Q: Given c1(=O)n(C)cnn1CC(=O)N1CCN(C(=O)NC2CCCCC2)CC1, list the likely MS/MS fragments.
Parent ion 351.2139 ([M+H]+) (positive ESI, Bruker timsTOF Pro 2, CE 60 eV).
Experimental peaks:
[83.086] 28 C6H11+
[84.068] 46 C4H8N2+
[85.076] 40 C4H9N2+
[87.091] 344 C4H11N2+
[99.092] 60 C5H11N2+
[107.060] 25 C6H7N2+
[109.075] 42 C6H9N2+
[112.051] 999 C4H6N3O+
CCS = 175.7
